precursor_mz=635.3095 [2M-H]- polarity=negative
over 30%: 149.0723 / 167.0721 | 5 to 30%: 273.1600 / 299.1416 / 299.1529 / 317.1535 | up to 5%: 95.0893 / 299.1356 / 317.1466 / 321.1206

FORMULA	C17H22N2O4
FRAGMENTS	299.1416 C17H19N2O3-, 273.1600 C16H21N2O2-, 167.0721 C9H11O3-, 149.0723 C8H9N2O-
SMILES	CC(=O)Nc1ccc(NC(=O)CC2(C(=O)O)CCCCC2)cc1
INSTRUMENT	Bruker timsTOF Pro 2
COLLISION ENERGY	60 eV
CCS	248.8
